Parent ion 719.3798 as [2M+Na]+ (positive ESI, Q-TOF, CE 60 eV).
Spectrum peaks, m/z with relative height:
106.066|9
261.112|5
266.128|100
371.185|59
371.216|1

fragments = 371.185 C21H24N4NaO+, 261.112 C14H14N4Na+, 106.066 C7H8N+
formula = C21H24N4O
smiles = O=C(CCC1CCC1)Nc1nc2ccccc2n1CCc1ccccn1
